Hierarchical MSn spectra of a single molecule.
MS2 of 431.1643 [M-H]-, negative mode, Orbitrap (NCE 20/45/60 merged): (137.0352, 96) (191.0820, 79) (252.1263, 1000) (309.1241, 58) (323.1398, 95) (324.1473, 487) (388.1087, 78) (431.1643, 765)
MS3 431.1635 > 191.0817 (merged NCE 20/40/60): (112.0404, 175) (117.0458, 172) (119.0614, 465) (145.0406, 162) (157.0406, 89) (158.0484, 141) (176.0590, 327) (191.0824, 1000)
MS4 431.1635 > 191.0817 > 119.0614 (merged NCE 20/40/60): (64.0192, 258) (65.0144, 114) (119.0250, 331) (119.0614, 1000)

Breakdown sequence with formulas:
C22H27N2O5S- -(C12H16O3S)-> C10H11N2O2-
Q: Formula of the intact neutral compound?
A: C22H28N2O5S
Q: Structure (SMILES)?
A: CCCOc1ccc(S(=O)(=O)Nc2ccc3c(c2)N(C(=O)COC)CCC3)cc1C
